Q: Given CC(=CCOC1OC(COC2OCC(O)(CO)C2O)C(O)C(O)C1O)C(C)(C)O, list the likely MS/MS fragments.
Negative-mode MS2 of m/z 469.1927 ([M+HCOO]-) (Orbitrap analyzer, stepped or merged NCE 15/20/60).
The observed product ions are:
peak_mz,Relative intensity
44.9978,5
59.0135,84
71.0135,42
73.0291,17
85.0292,6
89.0241,41
99.0084,26
101.0240,18
113.0242,7
131.0345,6
149.0449,30
423.1850,100
